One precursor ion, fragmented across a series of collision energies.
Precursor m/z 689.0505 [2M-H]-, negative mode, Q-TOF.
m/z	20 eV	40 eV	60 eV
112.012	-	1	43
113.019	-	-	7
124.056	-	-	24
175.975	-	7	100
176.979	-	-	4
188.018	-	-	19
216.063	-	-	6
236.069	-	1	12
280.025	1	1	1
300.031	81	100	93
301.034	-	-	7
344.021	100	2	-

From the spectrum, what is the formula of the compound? C14H10F3NO4S. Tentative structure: CN(c1ccc(F)cc1)S(=O)(=O)c1cc(C(=O)O)c(F)cc1F. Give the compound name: 2,4-difluoro-5-[(4-fluorophenyl)(methyl)sulfamoyl]benzoic acid.
